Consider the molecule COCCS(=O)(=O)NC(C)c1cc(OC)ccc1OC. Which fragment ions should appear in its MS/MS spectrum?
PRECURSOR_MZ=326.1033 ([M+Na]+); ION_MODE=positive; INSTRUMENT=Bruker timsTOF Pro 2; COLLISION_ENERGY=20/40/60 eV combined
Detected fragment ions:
Mz 77.038; h 4; assignment C6H5+
Mz 79.054; h 6; assignment C6H7+
Mz 103.055; h 8; assignment C8H7+
Mz 105.070; h 12; assignment C8H9+
Mz 107.049; h 2; assignment C7H7O+
Mz 120.056; h 2; assignment C6H9NaO+
Mz 135.044; h 23; assignment C8H7O2+
Mz 135.082; h 5; assignment C9H11O+
Mz 150.069; h 50; assignment C9H10O2+
Mz 162.020; h 51; assignment C3H9NNaO3S+
Mz 164.015; h 4
Mz 165.091; h 53; assignment C10H13O2+
Mz 326.104; h 100; assignment C13H21NNaO5S+
